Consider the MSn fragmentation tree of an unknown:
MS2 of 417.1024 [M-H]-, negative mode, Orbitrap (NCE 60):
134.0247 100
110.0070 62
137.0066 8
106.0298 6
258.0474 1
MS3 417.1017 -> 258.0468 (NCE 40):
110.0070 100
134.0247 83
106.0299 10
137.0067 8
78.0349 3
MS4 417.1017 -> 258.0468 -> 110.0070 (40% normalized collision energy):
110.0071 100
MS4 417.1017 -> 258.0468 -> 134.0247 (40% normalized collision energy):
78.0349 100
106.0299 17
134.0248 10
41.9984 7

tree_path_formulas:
C22H17N4O3S- -(C9H7N2O)-> C13H10N2O2S- -(C8H6NO2)-> C5H4NS-
C22H17N4O3S- -(C9H7N2O)-> C13H10N2O2S- -(C6H6NS)-> C7H4NO2-
What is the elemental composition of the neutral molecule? C22H18N4O3S. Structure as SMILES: O=C(CSc1ccncc1)Nc1ccc(OCc2nnc(-c3ccccc3)o2)cc1. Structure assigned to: N-{4-[(5-PHENYL-1,3,4-OXADIAZOL-2-YL)METHOXY]PHENYL}-2-(PYRIDIN-4-YLSULFANYL)ACETAMIDE.
